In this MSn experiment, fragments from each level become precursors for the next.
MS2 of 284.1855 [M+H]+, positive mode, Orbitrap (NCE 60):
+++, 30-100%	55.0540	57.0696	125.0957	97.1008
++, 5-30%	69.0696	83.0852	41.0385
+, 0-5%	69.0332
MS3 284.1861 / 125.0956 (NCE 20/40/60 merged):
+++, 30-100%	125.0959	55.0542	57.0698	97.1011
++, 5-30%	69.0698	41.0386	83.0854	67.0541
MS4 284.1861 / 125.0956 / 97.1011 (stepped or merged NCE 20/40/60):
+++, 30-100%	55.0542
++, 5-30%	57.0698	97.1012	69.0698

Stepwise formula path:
C15H26NO4+, minus C7H13NO3 gives C8H13O+, minus CO gives C7H13+
- Give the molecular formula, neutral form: C15H25NO4
- Which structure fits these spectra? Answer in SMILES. COC(=O)C1(NC(=O)C2C(C)(C)C2(C)C)CCOCC1
